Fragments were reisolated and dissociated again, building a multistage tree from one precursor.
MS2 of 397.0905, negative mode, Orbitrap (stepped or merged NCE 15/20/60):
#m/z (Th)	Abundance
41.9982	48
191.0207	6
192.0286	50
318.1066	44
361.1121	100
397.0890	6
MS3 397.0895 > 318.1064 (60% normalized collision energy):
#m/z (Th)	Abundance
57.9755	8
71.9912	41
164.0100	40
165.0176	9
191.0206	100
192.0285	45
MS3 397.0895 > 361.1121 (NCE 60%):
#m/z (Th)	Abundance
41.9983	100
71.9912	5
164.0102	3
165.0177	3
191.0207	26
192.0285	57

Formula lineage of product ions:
C17H19ClFN4O2S- -(CH2ClNO)-> C16H17FN3OS-
C17H19ClFN4O2S- -(ClH)-> C17H18FN4O2S-
Q: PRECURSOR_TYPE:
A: [M+Cl]-
Q: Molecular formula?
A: C17H19FN4O2S
Q: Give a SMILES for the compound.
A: NC(=O)Nc1cc(-c2cccc(F)c2)sc1C(=O)NC1CCCNC1
